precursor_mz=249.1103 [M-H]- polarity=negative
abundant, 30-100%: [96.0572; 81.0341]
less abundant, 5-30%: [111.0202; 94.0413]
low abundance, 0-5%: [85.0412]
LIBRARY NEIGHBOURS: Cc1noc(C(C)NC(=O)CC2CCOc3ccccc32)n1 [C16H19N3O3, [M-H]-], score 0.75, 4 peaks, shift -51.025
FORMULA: C10H14N6O2
SMILES: Cc1noc(C(C)NC(=O)Nc2ccnn2C)n1
INSTRUMENT: Bruker timsTOF Pro 2
COLLISION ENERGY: 40 eV
CCS: 162.1
